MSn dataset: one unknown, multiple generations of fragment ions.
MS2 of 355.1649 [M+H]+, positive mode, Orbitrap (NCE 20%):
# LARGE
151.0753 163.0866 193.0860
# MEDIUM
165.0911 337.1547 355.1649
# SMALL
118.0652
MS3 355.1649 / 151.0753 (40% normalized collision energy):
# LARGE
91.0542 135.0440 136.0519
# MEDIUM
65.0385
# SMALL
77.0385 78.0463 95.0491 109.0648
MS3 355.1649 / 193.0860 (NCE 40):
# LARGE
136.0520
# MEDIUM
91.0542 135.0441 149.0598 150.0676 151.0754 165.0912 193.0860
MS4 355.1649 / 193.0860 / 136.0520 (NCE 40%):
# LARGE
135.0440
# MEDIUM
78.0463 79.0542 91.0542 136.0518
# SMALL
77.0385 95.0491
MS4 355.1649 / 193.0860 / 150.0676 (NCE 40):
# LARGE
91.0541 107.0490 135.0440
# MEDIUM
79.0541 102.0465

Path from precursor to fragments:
C20H23N2O4+, minus C11H12N2O2 gives C9H11O2+
C20H23N2O4+, minus C9H10N2O gives C11H13O3+, minus C3H5O gives C8H8O2+
C20H23N2O4+, minus C9H10N2O gives C11H13O3+, minus C2H3O gives C9H10O2+
FORMULA	C20H22N2O4
SMILES	COc1cccc(CCC(=O)NC2Cc3ccccc3NC2=O)c1OC
